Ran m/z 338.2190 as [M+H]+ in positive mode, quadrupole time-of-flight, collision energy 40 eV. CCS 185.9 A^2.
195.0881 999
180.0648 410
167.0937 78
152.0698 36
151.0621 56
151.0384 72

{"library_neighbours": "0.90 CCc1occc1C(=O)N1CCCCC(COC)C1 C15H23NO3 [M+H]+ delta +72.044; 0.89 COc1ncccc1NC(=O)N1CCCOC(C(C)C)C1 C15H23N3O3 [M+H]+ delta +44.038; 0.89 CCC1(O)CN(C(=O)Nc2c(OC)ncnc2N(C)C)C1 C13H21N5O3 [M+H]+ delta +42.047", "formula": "C16H27N5O3", "fragments": "195.0881 C8H11N4O2+, 167.0937 C7H11N4O+, 152.0698 C8H10NO2+, 151.0621 C6H7N4O+", "groups": "methoxy, urea, morpholine, pyrimidine", "smiles": "COc1ncnc(N(C)C)c1NC(=O)N1CCOC(C(C)(C)C)C1", "name": "2-tert-butyl-N-[4-(dimethylamino)-6-methoxypyrimidin-5-yl]morpholine-4-carboxamide"}
